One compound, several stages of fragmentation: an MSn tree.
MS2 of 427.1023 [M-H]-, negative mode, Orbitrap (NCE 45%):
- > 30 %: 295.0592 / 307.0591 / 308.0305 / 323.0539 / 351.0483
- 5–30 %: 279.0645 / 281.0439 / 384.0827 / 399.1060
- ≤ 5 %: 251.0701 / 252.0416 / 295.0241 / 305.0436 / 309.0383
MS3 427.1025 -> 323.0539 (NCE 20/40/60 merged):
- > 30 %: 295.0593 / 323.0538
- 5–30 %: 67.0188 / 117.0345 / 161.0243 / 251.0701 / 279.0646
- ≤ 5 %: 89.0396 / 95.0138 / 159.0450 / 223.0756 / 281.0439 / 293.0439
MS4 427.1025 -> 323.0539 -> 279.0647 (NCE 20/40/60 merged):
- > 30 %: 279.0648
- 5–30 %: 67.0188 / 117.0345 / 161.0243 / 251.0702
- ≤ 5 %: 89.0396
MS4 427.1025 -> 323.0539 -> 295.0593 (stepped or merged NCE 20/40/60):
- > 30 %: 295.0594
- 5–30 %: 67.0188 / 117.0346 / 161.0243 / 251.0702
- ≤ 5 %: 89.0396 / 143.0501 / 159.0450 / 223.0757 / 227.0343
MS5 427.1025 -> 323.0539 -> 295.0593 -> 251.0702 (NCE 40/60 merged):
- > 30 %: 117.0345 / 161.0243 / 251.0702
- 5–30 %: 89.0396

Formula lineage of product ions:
C22H19O9- -(C4H8O3)-> C18H11O6- -(CO2)-> C17H11O4-
C22H19O9- -(C4H8O3)-> C18H11O6- -(CO)-> C17H11O5- -(CO2)-> C16H11O3-
FORMULA	C22H20O9
CLASS	1-benzopyrans
SMILES	CC(C)(O)CC(O)c1ccc(O)c2c(=O)c3c(O)c4c(cc3oc12)OC1OC=CC41O
